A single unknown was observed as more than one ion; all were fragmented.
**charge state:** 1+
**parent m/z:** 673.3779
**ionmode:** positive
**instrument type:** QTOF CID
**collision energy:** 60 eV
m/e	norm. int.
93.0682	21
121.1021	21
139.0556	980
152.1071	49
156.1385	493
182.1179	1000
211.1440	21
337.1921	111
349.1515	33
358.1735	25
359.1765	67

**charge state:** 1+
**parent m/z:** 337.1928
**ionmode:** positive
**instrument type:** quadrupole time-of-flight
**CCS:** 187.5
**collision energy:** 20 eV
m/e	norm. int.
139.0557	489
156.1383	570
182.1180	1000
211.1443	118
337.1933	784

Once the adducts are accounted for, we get 336.1853 from 673.3779 as [2M+H]+, 336.1855 from 337.1928 as [M+H]+.
{"formula": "C18H25FN2O3", "fragments": "from the [2M+H]+ precursor, 337.1921 C18H26FN2O3+, 182.1179 C10H16NO2+, 156.1385 C9H18NO+, 152.1071 C9H14NO+, 139.0556 C8H8FO+", "smiles": "COc1ccc(CNC(=O)N2CCC(C3CCOCC3)C2)cc1F", "name": "N-[(3-fluoro-4-methoxyphenyl)methyl]-3-(oxan-4-yl)pyrrolidine-1-carboxamide"}
